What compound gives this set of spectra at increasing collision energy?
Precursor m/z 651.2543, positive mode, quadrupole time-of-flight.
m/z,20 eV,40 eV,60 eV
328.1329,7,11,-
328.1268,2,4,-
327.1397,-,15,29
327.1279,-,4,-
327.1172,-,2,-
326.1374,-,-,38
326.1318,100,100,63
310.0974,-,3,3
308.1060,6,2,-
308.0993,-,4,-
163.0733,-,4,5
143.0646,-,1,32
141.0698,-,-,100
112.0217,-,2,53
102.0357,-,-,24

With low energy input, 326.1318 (C18H20N3OS+) is the prominent product ion; with high energy input, 141.0698 (C11H9+) is.
Adduct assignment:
[2M+H]+
Main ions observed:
326.1318 C18H20N3OS+, 143.0646 C6H11N2S+, 141.0698 C11H9+, 112.0217 C5H6NS+
What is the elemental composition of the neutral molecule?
C18H19N3OS
Which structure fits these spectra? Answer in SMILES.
Cc1ncc(CN(C)C(=O)NCc2ccc3ccccc3c2)s1
